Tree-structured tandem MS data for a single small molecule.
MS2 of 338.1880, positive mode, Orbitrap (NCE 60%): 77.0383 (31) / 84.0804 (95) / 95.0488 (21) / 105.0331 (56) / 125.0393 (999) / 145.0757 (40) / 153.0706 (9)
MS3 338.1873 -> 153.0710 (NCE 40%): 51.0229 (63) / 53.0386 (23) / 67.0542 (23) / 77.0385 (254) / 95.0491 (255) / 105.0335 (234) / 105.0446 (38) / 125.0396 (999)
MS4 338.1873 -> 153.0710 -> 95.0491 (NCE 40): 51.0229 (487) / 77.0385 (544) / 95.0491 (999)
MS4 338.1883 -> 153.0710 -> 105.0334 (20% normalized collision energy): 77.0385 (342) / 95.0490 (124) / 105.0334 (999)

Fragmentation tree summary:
C17H25FN3O3+ -(C8H15N3O2)-> C9H10FO+ -(C3H3F)-> C6H7O+
C17H25FN3O3+ -(C8H15N3O2)-> C9H10FO+ -(C2H5F)-> C7H5O+
Which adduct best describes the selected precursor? [M+H]+. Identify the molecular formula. C17H24FN3O3. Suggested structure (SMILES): CCOc1ccc(CNC(=O)N2CCCC(C(=O)NC)C2)cc1F.
